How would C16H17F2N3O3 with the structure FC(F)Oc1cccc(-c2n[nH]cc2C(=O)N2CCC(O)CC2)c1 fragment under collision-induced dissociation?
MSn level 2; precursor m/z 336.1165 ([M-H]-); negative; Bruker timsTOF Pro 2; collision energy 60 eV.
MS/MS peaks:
112.0315 0.38, 132.0369 0.11, 140.0270 0.13, 141.0453 0.32 <C9H5N2->, 143.0619 0.13 <C9H7N2->, 159.0247 0.16, 160.0329 1.00, 180.0381 0.13, 184.0515 0.28 <C10H6N3O->, 185.0355 0.21 <C10H5N2O2->, 189.0467 0.35 <C10H6FN2O->, 215.0259 0.22 <C11H4FN2O2->
CCS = 176.1
